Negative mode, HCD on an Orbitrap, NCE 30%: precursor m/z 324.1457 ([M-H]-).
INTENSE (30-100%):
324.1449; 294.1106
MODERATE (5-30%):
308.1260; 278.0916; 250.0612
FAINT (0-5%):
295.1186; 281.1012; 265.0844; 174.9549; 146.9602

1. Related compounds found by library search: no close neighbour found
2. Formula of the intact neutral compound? C17H19N5O2
3. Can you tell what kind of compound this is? Isoquinoline quinones
4. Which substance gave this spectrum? Pixantrone
5. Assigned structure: NCCNc1ccc(NCCN)c2c1C(=O)c1ccncc1C2=O
